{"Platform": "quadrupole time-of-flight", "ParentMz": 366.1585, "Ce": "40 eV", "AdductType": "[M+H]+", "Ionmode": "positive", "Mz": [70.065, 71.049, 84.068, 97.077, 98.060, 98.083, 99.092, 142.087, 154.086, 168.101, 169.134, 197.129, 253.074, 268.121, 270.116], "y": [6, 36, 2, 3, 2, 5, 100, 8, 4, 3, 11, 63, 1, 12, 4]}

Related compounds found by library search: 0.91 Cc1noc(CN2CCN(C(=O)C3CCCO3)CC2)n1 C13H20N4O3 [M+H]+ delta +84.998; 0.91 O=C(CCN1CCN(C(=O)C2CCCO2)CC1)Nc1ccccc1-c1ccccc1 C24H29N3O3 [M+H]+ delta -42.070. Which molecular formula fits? C18H24ClN3O3. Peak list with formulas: 268.121 C13H19ClN3O+, 197.129 C10H17N2O2+, 169.134 C9H17N2O+, 99.092 C5H11N2+, 71.049 C4H7O+. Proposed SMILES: Cc1ccc(Cl)cc1NC(=O)CN1CCN(C(=O)C2CCCO2)CC1. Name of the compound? N-(5-chloro-2-methylphenyl)-2-[4-(oxolane-2-carbonyl)piperazin-1-yl]acetamide.
